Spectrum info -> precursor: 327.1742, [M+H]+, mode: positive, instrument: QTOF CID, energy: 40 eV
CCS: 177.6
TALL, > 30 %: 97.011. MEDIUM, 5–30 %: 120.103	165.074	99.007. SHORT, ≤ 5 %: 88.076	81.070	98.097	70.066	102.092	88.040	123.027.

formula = C16H26N2O3S
smiles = COCC(O)CN(C)C(=O)NC(c1cccs1)C1CCCC1
